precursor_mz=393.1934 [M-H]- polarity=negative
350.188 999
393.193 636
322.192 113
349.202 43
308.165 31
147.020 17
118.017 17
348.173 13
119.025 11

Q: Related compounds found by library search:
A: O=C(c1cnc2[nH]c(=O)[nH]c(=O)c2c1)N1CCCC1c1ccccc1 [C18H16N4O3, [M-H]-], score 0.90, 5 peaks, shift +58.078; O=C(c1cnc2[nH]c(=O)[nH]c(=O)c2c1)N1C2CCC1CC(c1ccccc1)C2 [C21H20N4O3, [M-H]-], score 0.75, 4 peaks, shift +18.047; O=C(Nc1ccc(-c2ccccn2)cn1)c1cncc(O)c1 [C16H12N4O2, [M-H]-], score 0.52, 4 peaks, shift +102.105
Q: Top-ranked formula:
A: C22H26N4O3
Q: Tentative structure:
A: O=C(c1cnc2[nH]c(=O)[nH]c(=O)c2c1)N1CCC2(CC1)C1CC3CC(C1)CC2C3
Q: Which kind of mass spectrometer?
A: Bruker timsTOF Pro 2
Q: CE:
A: 60 eV
Q: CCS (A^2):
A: 205.7
